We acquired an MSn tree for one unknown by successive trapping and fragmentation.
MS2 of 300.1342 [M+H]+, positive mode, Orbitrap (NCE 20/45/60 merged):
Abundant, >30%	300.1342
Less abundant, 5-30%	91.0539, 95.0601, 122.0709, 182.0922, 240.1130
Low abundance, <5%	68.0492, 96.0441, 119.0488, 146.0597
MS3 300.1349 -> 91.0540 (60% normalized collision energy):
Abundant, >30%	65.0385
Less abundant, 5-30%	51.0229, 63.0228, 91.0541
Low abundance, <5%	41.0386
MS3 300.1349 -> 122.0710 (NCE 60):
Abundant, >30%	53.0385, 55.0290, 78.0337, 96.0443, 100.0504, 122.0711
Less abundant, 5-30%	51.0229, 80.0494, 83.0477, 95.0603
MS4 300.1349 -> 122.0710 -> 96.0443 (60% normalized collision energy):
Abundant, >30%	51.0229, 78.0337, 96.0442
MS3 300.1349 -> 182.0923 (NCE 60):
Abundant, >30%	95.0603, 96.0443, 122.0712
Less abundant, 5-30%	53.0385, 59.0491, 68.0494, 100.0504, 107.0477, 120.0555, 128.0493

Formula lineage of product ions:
C16H18N3O3+ -(C9H11N3O3)-> C7H7+
C16H18N3O3+ -(C10H10O3)-> C6H8N3+
C16H18N3O3+ -(C8H6O)-> C8H12N3O2+
1. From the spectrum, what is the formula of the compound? C16H17N3O3
2. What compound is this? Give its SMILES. COC(=O)C1CCn2c(nnc2C2Cc3ccccc3O2)C1
